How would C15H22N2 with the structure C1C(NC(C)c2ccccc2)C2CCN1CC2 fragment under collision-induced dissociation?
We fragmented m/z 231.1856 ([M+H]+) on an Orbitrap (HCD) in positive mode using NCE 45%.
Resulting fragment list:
105.0701(1.00) C8H9+
127.1233(0.37) C7H15N2+
110.0967(0.19) C7H12N+
82.0652(0.07) C5H8N+
231.1869(0.05) C15H23N2+
